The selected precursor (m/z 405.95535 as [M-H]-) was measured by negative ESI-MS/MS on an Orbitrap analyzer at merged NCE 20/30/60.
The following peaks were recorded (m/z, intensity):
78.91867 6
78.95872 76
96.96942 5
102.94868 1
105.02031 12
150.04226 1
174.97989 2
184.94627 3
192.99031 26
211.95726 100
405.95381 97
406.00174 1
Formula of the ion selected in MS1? C10H10BrN5O6P-
Which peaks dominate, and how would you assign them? 211.95726 C5H3BrN5-, 192.99031 C5H6O6P-, 78.95872 O3P-
What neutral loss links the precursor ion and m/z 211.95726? C5H7O6P
What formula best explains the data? C10H11BrN5O6P
What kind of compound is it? Purine nucleotides / Cyclic purine nucleotides
Identify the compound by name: 8-Br-cAMP
Structural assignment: Nc1ncnc2c1nc(Br)n2C1OC2COP(=O)(O)OC2C1O
